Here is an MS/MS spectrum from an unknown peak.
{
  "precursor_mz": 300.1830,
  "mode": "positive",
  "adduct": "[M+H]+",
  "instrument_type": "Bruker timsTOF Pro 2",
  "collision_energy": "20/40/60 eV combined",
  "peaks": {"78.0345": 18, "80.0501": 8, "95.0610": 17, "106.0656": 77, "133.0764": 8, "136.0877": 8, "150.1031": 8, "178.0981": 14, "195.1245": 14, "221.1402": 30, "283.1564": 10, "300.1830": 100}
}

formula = C16H21N5O
smiles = C1(C(N)=O)CN(C(C)c2ccccn2)CC1c1cnn(C)c1
